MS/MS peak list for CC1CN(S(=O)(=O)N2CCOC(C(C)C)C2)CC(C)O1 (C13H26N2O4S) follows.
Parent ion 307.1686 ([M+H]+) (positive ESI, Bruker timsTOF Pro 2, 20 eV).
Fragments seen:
strong (>30%): 307.1697 [C13H27N2O4S+] 239.1070 [C8H19N2O4S+] 112.0760 [C6H10NO+]
medium (5-30%): 251.1070 [C9H19N2O4S+] 192.0696 [C7H14NO3S+] 136.0067 [C3H6NO3S+] 129.1149 [C7H15NO+] 128.1075 [C7H14NO+] 115.0992 [C6H13NO+] 114.0917 [C6H12NO+] 98.0968 [C6H12N+] 76.0760
